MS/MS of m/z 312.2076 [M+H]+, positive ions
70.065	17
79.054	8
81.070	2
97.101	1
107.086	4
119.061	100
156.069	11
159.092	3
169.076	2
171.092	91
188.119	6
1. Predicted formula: C19H25N3O
2. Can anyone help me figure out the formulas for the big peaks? 171.092 C11H11N2+, 119.061 C7H7N2+, 70.065 C4H8N+
3. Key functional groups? amide; benzene ring; pyrrolidine; imidazole
4. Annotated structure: O=C(CCC1CCCC1)N1CCCC1c1nc2ccccc2[nH]1
5. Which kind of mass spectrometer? Bruker timsTOF Pro 2
6. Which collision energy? 40 eV
7. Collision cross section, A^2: 181.6
